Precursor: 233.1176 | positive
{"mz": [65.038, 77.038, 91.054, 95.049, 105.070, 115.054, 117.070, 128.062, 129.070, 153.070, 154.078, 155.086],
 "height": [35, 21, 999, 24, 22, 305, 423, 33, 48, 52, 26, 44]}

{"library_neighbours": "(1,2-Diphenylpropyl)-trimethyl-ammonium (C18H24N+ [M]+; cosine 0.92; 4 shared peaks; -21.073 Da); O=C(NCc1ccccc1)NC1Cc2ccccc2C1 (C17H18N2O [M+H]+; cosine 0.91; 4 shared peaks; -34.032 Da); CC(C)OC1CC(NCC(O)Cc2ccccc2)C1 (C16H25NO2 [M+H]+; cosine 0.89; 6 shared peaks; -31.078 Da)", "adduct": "[M+H]+", "neutral_mass": "232.1099", "candidate_formulas": "C7H16N6OS (-1.3 ppm), C14H16O3 (+1.6 ppm), C12H18F2S (+2.6 ppm), C11H17FO4 (-3.3 ppm)", "formula": "C14H16O3", "diagnostic_ions": "91.054 = benzyl/tropylium; 77.038 = phenyl", "class": "Kavalactones", "groups": "lactone, methoxy, benzene ring", "name": "Dihydrokavain", "smiles": "COC1=CC(=O)OC(CCc2ccccc2)C1", "reported_from": "Piper methysticum, Piper majusculum", "instrument": "Orbitrap ID-X", "collision_energy": "60% (normalized)"}
